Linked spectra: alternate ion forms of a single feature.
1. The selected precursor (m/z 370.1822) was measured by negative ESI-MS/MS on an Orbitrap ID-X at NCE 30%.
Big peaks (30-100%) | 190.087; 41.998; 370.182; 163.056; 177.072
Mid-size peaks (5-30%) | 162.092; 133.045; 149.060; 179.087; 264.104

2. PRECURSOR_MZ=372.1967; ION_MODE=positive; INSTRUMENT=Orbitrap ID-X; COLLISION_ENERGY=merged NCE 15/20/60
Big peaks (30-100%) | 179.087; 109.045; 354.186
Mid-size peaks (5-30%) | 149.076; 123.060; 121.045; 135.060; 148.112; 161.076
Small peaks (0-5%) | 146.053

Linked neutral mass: 371.1895 from 370.1822 as [M-H]-, 371.1894 from 372.1967 as [M+H]+
Composition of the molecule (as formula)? C22H26FNO3
What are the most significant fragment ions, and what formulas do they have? from the [M+H]+ precursor, 354.186 C22H25FNO2+, 179.087 C11H12FO+, 149.076 C10H10F+, 123.060 C8H8F+, 109.045 C7H6F+
Can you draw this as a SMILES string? c1c(C)cc(C(O)CNC(=O)C2(c3ccc(F)cc3)CCOCC2)cc1C
